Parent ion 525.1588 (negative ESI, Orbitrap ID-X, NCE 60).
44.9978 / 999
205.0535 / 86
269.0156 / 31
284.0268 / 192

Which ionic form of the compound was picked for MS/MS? [M+HCOO]-. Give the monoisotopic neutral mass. 480.1598. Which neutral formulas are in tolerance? C27H28O6S (-0.1 ppm), C13H28ClF6N6O2P (+0.4 ppm), C24H30Cl2F4O (-0.8 ppm), C22H29ClN4O4S (+1.7 ppm), C22H29ClF4N2OS (-4.0 ppm); 176 CHNOPSFCl formulas within 5 ppm. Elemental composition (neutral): C22H29ClN4O4S. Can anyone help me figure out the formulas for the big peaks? 284.0268 C11H11ClN3O2S-; 269.0156 C11H10ClN2O2S-; 205.0535 C11H10ClN2-. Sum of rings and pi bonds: 10. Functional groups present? amide; sulfonamide; benzene ring; piperidine; pyrazole; aryl chloride. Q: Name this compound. 1-{[1-(4-CHLOROPHENYL)-3,5-DIMETHYL-1H-PYRAZOL-4-YL]SULFONYL}-N-[(OXOLAN-2-YL)METHYL]PIPERIDINE-4-CARBOXAMIDE. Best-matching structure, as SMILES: Cc1nn(-c2ccc(Cl)cc2)c(C)c1S(=O)(=O)N1CCC(C(=O)NCC2CCCO2)CC1.
